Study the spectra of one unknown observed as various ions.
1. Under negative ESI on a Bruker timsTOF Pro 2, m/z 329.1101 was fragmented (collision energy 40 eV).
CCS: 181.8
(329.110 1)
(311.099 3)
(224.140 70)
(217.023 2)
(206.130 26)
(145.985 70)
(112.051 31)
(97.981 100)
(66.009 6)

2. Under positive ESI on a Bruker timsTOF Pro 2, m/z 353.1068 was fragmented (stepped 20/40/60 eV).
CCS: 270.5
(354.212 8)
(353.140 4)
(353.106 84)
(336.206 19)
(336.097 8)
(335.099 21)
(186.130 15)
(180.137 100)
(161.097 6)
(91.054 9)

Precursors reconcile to 330.1174 from 329.1101 as [M-H]-, 330.1176 from 353.1068 as [M+Na]+.
Q: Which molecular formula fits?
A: C13H22N4O2S2
Q: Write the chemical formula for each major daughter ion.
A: from the [M+Na]+ precursor, 335.099 C13H20N4NaOS2+, 180.137 C9H19NNaO+
Q: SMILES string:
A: C1CCCCC(O)(CN(C)C(=O)Nc2nc(SC)ns2)C1
